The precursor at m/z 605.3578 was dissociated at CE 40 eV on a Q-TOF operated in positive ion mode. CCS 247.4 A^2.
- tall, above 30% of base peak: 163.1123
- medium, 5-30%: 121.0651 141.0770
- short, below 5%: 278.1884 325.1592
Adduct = [2M+H]+
Formula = C16H22N4O2
Fragments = 163.1123 C11H15O+; 141.0770 C5H9N4O+; 121.0651 C8H9O+
Rdbe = 8
Groups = methoxy, urea, benzene ring, pyrazole
Smiles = COc1ccc(C(NC(=O)Nc2ccn(C)n2)C(C)C)cc1
